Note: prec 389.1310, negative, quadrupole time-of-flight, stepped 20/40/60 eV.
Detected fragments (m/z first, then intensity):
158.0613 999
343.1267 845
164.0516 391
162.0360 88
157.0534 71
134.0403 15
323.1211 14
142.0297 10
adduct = [M+HCOO]-
neutral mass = 344.1336
formula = C19H18F2N2O2
groups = amide, lactam, benzene ring, aryl fluoride
name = 3-(2,4-difluorophenyl)-N-[1-(2-oxo-2,3-dihydro-1H-indol-5-yl)ethyl]propanamide
smiles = CC(NC(=O)CCc1ccc(F)cc1F)c1ccc2c(c1)CC(=O)N2
